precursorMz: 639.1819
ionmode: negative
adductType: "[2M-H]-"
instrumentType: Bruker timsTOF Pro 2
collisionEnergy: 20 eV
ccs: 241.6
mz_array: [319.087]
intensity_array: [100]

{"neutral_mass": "320.0943", "formula": "C14H16N4O3S", "fragments": "319.087 C14H15N4O3S-"}
